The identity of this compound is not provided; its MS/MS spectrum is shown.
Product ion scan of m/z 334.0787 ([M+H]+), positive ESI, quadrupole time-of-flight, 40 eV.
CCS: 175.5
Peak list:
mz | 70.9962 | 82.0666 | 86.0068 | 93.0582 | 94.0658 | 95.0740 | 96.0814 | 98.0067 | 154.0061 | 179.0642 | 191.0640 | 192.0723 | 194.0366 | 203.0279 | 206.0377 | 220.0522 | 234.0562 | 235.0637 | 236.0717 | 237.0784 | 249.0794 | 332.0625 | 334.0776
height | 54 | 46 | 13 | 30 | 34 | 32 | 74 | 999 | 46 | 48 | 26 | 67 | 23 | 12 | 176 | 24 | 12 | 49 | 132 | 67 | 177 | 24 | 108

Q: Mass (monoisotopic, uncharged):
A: 333.0703
Q: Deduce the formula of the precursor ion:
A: C16H17ClN3OS+
Q: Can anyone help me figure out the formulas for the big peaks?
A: 249.0794 C13H14ClN2O+, 237.0784 C12H14ClN2O+, 236.0717 C12H13ClN2O+, 235.0637 C12H12ClN2O+, 179.0642 C9H11N2S+, 154.0061 C7H5ClNO+, 98.0067 C4H4NS+, 96.0814 C6H10N+
Q: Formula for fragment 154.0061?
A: C7H5ClNO+
Q: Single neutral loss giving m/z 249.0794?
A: C3H3NS
Q: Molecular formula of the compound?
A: C16H16ClN3OS
Q: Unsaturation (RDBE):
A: 10
Q: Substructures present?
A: tertiary amine; benzene ring; piperidine; thiazole; aryl chloride
Q: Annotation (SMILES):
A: Clc1ccc2oc(C3CCN(Cc4cscn4)CC3)nc2c1
